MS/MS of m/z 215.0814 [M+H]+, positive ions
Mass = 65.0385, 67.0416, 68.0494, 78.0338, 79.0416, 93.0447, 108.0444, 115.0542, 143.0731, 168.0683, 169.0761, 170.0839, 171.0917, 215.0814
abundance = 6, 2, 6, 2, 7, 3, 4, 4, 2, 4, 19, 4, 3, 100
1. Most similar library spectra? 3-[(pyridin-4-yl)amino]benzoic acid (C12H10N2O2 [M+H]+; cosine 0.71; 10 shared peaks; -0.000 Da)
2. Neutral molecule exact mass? 214.0742
3. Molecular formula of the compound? C12H10N2O2
4. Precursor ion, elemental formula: C12H11N2O2+
5. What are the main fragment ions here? 170.0839 C11H10N2+; 169.0761 C11H9N2+; 168.0683 C11H8N2+; 108.0444 C6H6NO+; 79.0416 C5H5N+
6. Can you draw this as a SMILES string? O=C(O)c1ccc(Nc2cccnc2)cc1
7. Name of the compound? 4-[(pyridin-3-yl)amino]benzoic acid
8. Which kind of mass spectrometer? Orbitrap ID-X, MSn scans merged into one pseudo-MS2
9. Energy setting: NCE 20/40/60 merged
